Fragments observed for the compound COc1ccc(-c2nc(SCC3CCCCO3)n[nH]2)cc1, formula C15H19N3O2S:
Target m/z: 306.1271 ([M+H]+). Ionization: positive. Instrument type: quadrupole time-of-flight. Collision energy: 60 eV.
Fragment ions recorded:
m/e abundance label
77.0388 18 C6H5+
79.0542 14 C6H7+
81.0700 7 C6H9+
91.0418 7
92.0261 4
103.0418 3
106.0527 2
107.0486 5 C7H7O+
108.0571 3
119.0368 9
122.0608 11
133.0528 13
134.0606 100
149.0715 11
150.0794 5
151.0094 6
165.0365 31
176.0813 3 C9H10N3O+
193.0314 16
208.0544 14 C9H10N3OS+
